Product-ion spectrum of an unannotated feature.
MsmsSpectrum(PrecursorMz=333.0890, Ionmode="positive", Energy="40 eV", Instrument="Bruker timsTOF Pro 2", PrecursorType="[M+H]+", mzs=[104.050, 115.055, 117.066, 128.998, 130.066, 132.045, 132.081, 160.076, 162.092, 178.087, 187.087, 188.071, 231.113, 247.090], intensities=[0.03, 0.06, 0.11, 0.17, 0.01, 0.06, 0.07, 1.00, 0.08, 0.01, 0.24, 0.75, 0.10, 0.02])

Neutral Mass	332.0806
Precursor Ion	C14H16F3N2O2S+
Fragments	231.113 C13H15N2O2+; 188.071 C11H10NO2+; 187.087 C11H11N2O+; 162.092 C10H12NO+; 160.076 C10H10NO+; 132.081 C9H10N+; 128.998 C3H4F3S+; 115.055 C9H7+
Formula	C14H15F3N2O2S
Rdbe	7
Groups	amide; lactam; thioether; benzene ring; trifluoromethyl
Smiles	O=C(NCCSC(F)(F)F)c1cccc(N2CCCC2=O)c1
